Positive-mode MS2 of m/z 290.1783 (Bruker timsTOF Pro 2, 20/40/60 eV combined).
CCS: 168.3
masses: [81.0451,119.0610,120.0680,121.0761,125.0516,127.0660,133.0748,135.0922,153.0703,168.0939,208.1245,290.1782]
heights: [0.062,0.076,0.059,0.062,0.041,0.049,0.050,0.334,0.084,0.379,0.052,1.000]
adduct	[M+H]+
candidate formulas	C14H27NO3S (-0.5 ppm), C15H20FN5 (+2.6 ppm), C14H25ClFN3 (-3.7 ppm), C14H24FNO4 (+7.2 ppm); 8 CHNOPSFCl formulas within 10 ppm
formula	C15H20FN5
smiles	CCc1ncnc(N(C)CC2CCc3nccn3C2)c1F
